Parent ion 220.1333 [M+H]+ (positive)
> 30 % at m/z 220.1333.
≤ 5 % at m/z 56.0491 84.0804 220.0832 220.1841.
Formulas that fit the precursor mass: C13H17NO2 (+0.4 ppm), C6H17N7S (-2.7 ppm), C8H18ClN5 (+4.3 ppm), C10H18FNO3 (-4.8 ppm). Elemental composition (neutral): C13H17NO2. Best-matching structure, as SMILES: COC(=O)c1ccc(C2CCNCC2)cc1. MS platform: Orbitrap ID-X. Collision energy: NCE 20.
